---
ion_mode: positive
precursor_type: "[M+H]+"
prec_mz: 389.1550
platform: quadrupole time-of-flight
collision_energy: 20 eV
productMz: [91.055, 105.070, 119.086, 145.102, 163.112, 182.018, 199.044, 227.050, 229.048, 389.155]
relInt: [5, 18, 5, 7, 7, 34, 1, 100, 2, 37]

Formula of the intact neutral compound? C20H22ClFN4O
Can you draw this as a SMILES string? CC(C)(CO)C(NCc1cn(-c2ccc(F)c(Cl)c2)nn1)c1ccccc1
